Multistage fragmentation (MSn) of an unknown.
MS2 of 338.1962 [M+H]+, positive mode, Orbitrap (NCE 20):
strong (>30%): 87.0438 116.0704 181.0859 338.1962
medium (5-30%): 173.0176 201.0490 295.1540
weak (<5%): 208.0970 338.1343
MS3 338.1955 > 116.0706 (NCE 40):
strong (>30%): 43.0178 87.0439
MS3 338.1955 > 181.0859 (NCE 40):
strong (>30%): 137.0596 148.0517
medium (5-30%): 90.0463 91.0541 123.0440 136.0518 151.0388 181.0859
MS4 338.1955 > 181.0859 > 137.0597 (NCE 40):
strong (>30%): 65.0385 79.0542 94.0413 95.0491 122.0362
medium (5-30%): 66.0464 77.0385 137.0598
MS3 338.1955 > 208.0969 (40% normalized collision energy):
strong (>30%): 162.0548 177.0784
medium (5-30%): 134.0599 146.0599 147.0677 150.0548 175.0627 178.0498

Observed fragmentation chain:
C18H28NO5+ -(C13H18O3)-> C5H10NO2+
C18H28NO5+ -(C8H15NO2)-> C10H13O3+ -(C2H4O)-> C8H9O2+
C18H28NO5+ -(C7H14O2)-> C11H14NO3+
Q: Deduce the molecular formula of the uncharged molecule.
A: C18H27NO5
Q: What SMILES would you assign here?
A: COc1cc(C2NCCC3(OCCO3)C2(C)C)cc(OC)c1OC
